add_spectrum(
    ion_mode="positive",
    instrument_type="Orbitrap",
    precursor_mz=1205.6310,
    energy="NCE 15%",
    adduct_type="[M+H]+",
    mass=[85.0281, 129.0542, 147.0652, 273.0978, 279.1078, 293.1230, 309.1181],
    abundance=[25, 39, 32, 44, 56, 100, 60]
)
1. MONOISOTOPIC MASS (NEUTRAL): 1204.6241
2. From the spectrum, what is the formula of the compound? C59H96O25
3. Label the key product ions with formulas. 309.1181 C12H21O9+; 293.1230 C12H21O8+; 279.1078 C11H19O8+
4. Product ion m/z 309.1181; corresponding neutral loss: C47H76O16
5. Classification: Lipids and lipid-like molecules > Prenol lipids
6. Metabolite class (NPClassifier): Terpenoids; Triterpenoids
7. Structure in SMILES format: C=C(C)C1CCC2(C(=O)OC3OC(COC4OC(CO)C(OC5OC(C)C(O)C(O)C5O)C(O)C4O)C(O)C(O)C3O)CCC3(C)C(CCC4C5(C)CCC(OC6OCC(O)C(O)C6OC6OC(C)C(O)C(O)C6O)C(C)(C)C5CCC43C)C12
8. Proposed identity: Cussosaponin C
9. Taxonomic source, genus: Pulsatilla
